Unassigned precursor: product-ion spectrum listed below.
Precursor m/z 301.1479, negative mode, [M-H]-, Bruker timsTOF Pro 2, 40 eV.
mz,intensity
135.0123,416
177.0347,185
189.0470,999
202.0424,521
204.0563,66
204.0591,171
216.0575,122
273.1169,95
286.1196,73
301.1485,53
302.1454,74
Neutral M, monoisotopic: 302.1543. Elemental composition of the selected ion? C16H18FN4O-. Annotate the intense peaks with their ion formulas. 273.1169 C14H14FN4O-; 216.0575 C11H7FN3O-; 204.0591 C10H7FN3O-; 202.0424 C10H5FN3O-; 189.0470 C10H6FN2O-. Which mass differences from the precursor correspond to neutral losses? C2H4 (ethylene) to 273.1169. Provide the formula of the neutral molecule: C16H19FN4O. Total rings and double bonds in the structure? 9. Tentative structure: COc1ccc2c(NC3CCNC34CCC4)ncnc2c1F. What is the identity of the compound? N-{5-azaspiro[3.4]octan-8-yl}-8-fluoro-7-methoxyquinazolin-4-amine.
